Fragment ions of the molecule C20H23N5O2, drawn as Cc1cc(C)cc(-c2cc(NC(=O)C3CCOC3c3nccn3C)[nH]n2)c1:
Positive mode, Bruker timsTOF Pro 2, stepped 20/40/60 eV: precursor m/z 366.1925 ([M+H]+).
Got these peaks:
-----
83.0611, 9.9
111.0560, 11.4
120.0689, 6.7
121.0765, 7.5
122.0844, 7.7
123.0922, 10.1
133.0767, 17.9
135.0924, 14.1
153.1028, 24.3
161.0717, 12.3
179.0821, 83.8
188.1188, 7.8
214.0980, 14.4
266.1298, 13.3
284.1404, 6.5
366.1934, 100.0
-----
CCS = 198.4
